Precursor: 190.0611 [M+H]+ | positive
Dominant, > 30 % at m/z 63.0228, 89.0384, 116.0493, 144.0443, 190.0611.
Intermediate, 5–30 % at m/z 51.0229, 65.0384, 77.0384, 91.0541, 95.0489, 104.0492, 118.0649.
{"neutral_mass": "189.0538", "candidate_formulas": "C9H7N3O2 (0.0 ppm), C6H11ClF3N (+3.2 ppm), C4H10F3N3S (-4.9 ppm)", "formula": "C9H7N3O2", "diagnostic_ions": "77.0384 = phenyl", "smiles": "O=C(O)c1cn(-c2ccccc2)nn1", "instrument": "Orbitrap ID-X, MSn scans merged into one pseudo-MS2", "collision_energy": "merged NCE 20/30/40/60"}
